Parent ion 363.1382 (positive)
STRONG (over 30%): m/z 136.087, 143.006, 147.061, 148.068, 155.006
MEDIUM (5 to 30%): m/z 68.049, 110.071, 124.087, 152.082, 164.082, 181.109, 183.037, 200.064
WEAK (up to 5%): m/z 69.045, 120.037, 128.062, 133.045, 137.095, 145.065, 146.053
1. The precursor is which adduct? [M+H]+
2. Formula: C18H20ClFN4O
3. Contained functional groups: amide; benzene ring; aryl fluoride; aryl chloride
4. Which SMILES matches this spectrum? Cc1nnc2n1CC(C(=O)NCC1(c3ccc(F)cc3Cl)CC1)CC2
5. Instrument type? Orbitrap ID-X
6. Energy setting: NCE 60%
